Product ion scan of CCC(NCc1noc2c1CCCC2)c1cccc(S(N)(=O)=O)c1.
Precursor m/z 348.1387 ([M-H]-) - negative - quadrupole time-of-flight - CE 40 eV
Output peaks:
over 30% at m/z 182.0282 [C8H8NO2S-] / 225.0700 [C10H13N2O2S-] / 197.0519 [C9H11NO2S-].
5 to 30% at m/z 223.0546 / 122.0616 [C7H8NO-] / 134.0975 [C9H12N-].
up to 5% at m/z 118.0658 [C8H8N-] / 79.9818 [H2NO2S-] / 161.1111.
Collision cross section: 180.3
